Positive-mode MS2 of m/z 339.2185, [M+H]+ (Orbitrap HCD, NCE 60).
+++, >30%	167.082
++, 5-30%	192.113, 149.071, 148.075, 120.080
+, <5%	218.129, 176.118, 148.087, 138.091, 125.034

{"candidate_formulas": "C20H26N4O (+1.7 ppm), C16H31FO6 (+2.2 ppm), C20H34S2 (+3.0 ppm), C16H34O5S (-4.4 ppm); 12 CHNOPSFCl formulas within 5 ppm", "formula": "C20H26N4O", "smiles": "C1CN(c2cccc(C)c2C)CCN1C(=O)c1cn2c(n1)CCCC2", "name": "1-(2,3-DIMETHYLPHENYL)-4-{5H,6H,7H,8H-IMIDAZO[1,2-A]PYRIDINE-2-CARBONYL}PIPERAZINE"}
